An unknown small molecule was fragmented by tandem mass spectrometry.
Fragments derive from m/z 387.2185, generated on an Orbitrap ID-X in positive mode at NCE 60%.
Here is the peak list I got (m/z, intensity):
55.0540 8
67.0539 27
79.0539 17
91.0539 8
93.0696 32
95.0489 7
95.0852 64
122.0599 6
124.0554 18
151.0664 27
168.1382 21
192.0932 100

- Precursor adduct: [M+H]+
- Molecule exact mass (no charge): 386.2118
- Which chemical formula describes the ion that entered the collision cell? C21H28FN4O2+
- Annotate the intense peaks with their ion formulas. 192.0932 C10H11FN3+; 168.1382 C10H18NO+; 95.0852 C7H11+; 93.0696 C7H9+; 91.0539 C7H7+; 79.0539 C6H7+; 67.0539 C5H7+; 55.0540 C4H7+
- Write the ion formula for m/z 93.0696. C7H9+
- Neutral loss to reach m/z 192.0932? C11H17NO2
- Neutral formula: C21H27FN4O2
- How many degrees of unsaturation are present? 10
- What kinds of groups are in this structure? amide, secondary amine, benzene ring, pyrazole, aryl fluoride
- Inferred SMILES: C1COCCC12CCCC2NCC(=O)Nc1cc(C)nn1-c1ccc(F)cc1
